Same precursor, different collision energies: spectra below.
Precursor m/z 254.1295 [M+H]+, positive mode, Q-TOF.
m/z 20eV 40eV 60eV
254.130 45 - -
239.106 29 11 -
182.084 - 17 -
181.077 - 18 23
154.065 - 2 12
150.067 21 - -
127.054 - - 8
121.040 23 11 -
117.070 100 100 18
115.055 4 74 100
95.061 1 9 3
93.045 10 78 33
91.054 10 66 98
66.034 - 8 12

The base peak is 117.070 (C9H9+) when the collision energy is low and 115.055 (C9H7+) when it is high.
Fragment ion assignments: 239.106 C14H13N3O+, 150.067 C7H8N3O+, 121.040 C6H5N2O+, 117.070 C9H9+, 115.055 C9H7+, 93.045 C5H5N2+, 91.054 C7H7+, 66.034 C4H4N+
What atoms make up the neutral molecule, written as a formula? C15H15N3O
Annotation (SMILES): c12ccccc1C(CNC(=O)c1cnc(C)cn1)C2
What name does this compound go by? N-({bicyclo[4.2.0]octa-1,3,5-trien-7-yl}methyl)-5-methylpyrazine-2-carboxamide
